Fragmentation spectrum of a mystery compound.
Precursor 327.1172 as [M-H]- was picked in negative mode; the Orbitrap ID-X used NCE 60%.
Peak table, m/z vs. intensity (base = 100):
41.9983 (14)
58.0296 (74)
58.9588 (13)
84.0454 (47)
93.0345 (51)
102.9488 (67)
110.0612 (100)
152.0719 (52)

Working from [M-H]-: M = 327.1172 + 1.0073 = 328.1245 Da.
Elemental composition C18H20N2O2S (-0.2 ppm, RDBE 10), picked from 27 formulas within 5 ppm.
My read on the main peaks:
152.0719 C8H10NO2-, loss of C10H9NS
110.0612 C6H8NO-, loss of C12H11NOS
93.0345 C6H5O-, loss of C12H14N2OS
84.0454 C4H6NO-, loss of C14H13NOS
58.0296 C2H4NO-, loss of C16H15NOS
41.9983 CNO-, loss of C17H19NOS; cyanate
Parts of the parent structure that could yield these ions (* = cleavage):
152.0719 *CC(=O)NCc1ccc(C)o1
110.0612 *NCc1ccc(C)o1
93.0345 *Cc1ccc(C)o1
84.0454 *CCC(=O)NC*
Identified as c1(C)ccc(CNC(=O)CCSCc2c[nH]c3ccccc23)o1 (molecular formula C18H20N2O2S).
